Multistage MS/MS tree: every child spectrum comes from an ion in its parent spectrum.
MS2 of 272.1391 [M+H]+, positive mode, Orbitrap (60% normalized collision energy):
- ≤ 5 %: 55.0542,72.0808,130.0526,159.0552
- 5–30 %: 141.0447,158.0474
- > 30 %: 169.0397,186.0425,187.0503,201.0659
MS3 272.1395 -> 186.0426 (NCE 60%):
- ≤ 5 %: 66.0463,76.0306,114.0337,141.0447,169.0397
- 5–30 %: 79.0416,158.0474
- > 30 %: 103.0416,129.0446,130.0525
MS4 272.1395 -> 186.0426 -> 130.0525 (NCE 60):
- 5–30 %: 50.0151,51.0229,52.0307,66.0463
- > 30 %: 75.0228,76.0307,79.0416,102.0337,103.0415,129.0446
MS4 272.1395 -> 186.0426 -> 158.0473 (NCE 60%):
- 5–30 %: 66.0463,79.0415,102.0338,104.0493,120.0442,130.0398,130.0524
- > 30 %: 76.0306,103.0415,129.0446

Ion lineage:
C15H18N3O2+ -(C5H12N)-> C10H6N2O2+ -(C2O2)-> C8H6N2+
C15H18N3O2+ -(C5H12N)-> C10H6N2O2+ -(CO)-> C9H6N2O+
Molecular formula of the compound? C15H17N3O2. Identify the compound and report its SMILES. COc1ccc2cc(NC(=O)N3CCCC3)ccc2n1.
